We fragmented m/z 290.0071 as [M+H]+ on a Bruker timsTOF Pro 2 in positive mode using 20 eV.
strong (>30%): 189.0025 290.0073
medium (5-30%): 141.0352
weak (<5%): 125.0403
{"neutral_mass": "288.9991", "candidate_formulas": "C10H4N5O4P (-0.9 ppm), C9H8FN3O3S2 (+2.5 ppm), C8H4F5NO5 (-3.9 ppm), C14H2F3NO3 (+4.0 ppm), C13H4FNO6 (-8.4 ppm); 48 CHNOPSFCl formulas within 10 ppm", "formula": "C9H8FN3O3S2", "precursor_ion": "C9H9FN3O3S2+", "fragments": "189.0025 C7H6FO3S+; 125.0403 C7H6FO+", "smiles": "O=S(=O)(Nc1nncs1)c1ccc(OC)cc1F"}
